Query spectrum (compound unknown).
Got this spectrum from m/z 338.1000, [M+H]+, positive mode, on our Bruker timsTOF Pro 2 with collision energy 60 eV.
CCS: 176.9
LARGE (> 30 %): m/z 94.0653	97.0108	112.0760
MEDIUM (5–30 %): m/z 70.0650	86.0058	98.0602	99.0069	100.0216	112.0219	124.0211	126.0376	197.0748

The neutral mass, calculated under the [M+H]+ assumption, is 338.1000 - 1.0073 = 337.0927 Da.
82 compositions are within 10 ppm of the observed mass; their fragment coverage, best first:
C12H20FN3O3S2 -0.9 ppm, 98%
C15H19N3O2S2 +2.5 ppm, 98%
C10H14F3N7OS -1.6 ppm, 97%
C14H21ClFNO3S +3.7 ppm, 97%
Tied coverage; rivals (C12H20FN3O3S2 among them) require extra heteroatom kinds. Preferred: C15H19N3O2S2, +2.5 ppm, RDBE 8.
Main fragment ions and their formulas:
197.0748 C9H13N2OS+, loss of C6H7NOS
112.0760 C6H10NO+, loss of C9H10N2OS2
112.0219 C5H6NS+, loss of C10H14N2O2S
98.0602 C5H8NO+, loss of C10H12N2OS2
97.0108 C5H5S+, loss of C10H15N3O2S
94.0653 C6H8N+, loss of C9H12N2O2S2
86.0058 C3H4NS+, loss of C12H16N2O2S
The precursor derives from 2-[2-(1,3-thiazol-2-yl)morpholin-4-yl]-N-[(thiophen-2-yl)methyl]propanamide (C15H19N3O2S2), SMILES CC(C(=O)NCc1cccs1)N1CCOC(c2nccs2)C1.
